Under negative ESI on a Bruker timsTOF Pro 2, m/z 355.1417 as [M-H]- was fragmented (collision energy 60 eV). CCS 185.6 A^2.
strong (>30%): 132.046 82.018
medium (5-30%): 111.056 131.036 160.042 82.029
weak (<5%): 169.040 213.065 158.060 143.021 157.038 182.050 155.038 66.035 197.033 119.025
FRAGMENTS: 160.042 C9H6NO2-; 132.046 C8H6NO-; 111.056 C5H7N2O-; 82.029 C4H4NO-; 82.018 C3H2N2O-
FORMULA: C18H20N4O4
SMILES: CCn1cc(OC2COCC2NC(=O)c2ccc3nc(C)oc3c2)cn1
